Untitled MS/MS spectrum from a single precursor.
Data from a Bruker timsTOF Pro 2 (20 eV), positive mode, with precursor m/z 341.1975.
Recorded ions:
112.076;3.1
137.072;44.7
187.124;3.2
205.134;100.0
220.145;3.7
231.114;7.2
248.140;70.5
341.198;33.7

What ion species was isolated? [M+H]+. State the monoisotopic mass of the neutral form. 340.1899. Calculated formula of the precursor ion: C19H25N4O2+. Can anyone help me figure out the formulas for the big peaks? 248.140 C13H18N3O2+; 231.114 C13H15N2O2+; 220.145 C12H18N3O+; 205.134 C12H17N2O+; 137.072 C7H9N2O+. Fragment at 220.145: C12H18N3O+. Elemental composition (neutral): C19H24N4O2. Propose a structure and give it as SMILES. CCCc1[nH]ncc1C(=O)N1CCCC(C(=O)Nc2ccccc2)C1.
